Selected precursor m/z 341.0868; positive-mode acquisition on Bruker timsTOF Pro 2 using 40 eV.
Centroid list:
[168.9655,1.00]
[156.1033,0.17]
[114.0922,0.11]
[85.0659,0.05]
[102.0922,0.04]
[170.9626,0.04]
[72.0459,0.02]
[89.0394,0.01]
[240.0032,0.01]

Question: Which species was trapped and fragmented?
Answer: [M+H]+
Question: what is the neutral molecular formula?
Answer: C15H21BrN2O2
Question: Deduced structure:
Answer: CC(C)(C)C(=O)NCCC(=O)NCc1ccc(Br)cc1
Question: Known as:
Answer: N-(2-{[(4-bromophenyl)methyl]carbamoyl}ethyl)-2,2-dimethylpropanamide
